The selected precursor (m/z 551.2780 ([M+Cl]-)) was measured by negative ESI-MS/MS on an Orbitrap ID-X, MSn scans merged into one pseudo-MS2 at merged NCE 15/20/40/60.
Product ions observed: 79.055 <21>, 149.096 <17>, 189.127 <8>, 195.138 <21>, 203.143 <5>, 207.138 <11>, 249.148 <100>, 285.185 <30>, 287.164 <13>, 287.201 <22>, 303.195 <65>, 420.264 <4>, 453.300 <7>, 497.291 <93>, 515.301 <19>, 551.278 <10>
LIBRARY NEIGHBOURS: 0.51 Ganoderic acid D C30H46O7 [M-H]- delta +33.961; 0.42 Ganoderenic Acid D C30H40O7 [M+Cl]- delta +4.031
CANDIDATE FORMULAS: C30H44O7 (-0.2 ppm), C21H46F2N6O2S2 (-1.1 ppm), C23H47ClF2N4O2S (+1.9 ppm); 82 CHNOPSFCl formulas within 5 ppm
FORMULA: C30H44O7
NP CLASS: Terpenoids / Triterpenoids / Lanostane, Tirucallane and Euphane triterpenoids
SMILES: CC(CC(=O)CC(C)C1CC(=O)C2(C)C3=C(C(=O)CC12C)C1(C)CCC(O)C(C)(C)C1CC3O)C(=O)O
NAME: Ganoderic acid B
REPORTED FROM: Ganoderma lucidum, Ganoderma sinense
